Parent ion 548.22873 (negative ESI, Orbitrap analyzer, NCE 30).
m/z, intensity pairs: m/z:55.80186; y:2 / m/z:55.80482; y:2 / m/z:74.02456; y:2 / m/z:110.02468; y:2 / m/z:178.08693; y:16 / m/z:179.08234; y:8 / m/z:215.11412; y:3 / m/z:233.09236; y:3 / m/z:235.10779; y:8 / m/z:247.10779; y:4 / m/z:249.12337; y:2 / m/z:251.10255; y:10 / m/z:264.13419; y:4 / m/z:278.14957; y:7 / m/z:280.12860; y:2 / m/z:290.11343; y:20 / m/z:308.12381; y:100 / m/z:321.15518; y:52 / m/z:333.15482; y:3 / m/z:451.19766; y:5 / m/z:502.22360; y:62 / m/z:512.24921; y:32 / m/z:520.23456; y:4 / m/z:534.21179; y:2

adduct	[M+Cl]-
neutral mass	513.2587
formula	C26H35N5O6
precursor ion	C26H35ClN5O6-
class	Amino acids, peptides, and analogues
groups	amide; phenol; alcohol; primary amine; benzene ring
smiles	c1ccccc1CC(C(=O)NCCO)N(C)C(=O)CNC(=O)C(C)NC(=O)C(N)Cc1ccc(O)cc1
name	DAMGO
